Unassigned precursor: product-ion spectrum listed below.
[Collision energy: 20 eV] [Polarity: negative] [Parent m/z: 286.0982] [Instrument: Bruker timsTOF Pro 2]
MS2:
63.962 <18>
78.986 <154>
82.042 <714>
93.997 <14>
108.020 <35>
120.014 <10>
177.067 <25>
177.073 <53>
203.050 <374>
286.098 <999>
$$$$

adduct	[M-H]-
formula	C10H17N5O3S
name	1-(1-methanesulfonylpiperidin-4-yl)-3-(1H-pyrazol-4-yl)urea
smiles	CS(=O)(=O)N1CCC(NC(=O)Nc2cn[nH]c2)CC1
